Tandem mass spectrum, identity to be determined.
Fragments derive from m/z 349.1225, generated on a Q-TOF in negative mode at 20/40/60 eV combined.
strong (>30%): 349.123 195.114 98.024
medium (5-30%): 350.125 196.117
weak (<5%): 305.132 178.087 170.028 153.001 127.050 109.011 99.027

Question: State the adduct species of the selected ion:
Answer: [M-H]-
Question: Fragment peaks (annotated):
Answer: 305.132 C16H21N2O2S-; 195.114 C10H15N2O2-; 98.024 C4H4NO2-
Question: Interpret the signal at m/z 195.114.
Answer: C10H15N2O2-
Question: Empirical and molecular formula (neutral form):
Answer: C17H22N2O4S
Question: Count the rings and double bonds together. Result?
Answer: 8
Question: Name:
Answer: 3-[(1-cyclopentyl-5-oxopyrrolidin-3-yl)formamido]-3-(thiophen-2-yl)propanoic acid
Question: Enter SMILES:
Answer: O=C(O)CC(NC(=O)C1CC(=O)N(C2CCCC2)C1)c1cccs1
